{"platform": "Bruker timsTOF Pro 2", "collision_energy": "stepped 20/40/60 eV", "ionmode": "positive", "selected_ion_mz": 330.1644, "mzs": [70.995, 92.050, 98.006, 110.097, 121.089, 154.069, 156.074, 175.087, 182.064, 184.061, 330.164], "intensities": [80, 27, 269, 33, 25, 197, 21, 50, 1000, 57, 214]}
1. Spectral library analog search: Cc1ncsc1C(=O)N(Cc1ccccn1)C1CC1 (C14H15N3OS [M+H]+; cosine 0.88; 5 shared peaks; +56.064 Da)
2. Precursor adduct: [M+H]+
3. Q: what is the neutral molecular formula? C18H23N3OS
4. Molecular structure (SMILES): Cc1nc(C(C)(C)C)sc1C(=O)N(Cc1ccccn1)C1CC1
